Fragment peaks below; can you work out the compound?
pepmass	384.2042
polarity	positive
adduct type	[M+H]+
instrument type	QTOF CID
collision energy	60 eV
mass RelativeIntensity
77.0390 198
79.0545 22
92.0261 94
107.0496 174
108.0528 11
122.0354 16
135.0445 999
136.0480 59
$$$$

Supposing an [M+H]+ ion, M works out to 384.2042 - 1.0073 = 383.1969 Da.
Candidates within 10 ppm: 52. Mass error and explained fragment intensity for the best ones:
C17H26FN5O4 +0.1 ppm, 100%
C18H30N3O4P -1.2 ppm, 100%
C20H25N5O3 +3.1 ppm, 100%
C17H29N5O3S -5.7 ppm, 100%
C14H26N9O2P +5.8 ppm, 100%
Result: C20H25N5O3 (+3.1 ppm, RDBE 11). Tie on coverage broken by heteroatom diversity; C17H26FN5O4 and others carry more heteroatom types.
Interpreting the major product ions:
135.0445 C8H7O2+, loss of C12H19N5O; methylenedioxybenzyl or methoxybenzoyl
107.0496 C7H7O+, loss of C13H19N5O2
92.0261 C4H2N3+, loss of C16H24N2O3
77.0390 C6H5+, loss of C14H21N5O3; phenyl
Substructures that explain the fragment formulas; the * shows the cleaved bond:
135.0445 *C(=O)c1ccc(OC)cc1
107.0496 *c1ccc(OC)cc1
77.0390 *c1ccc(*)cc1
The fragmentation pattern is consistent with COc1ccc(C(=O)Nc2c[nH]nc2C2CCCN(C(=O)NC3CC3)C2)cc1, formula C20H25N5O3.
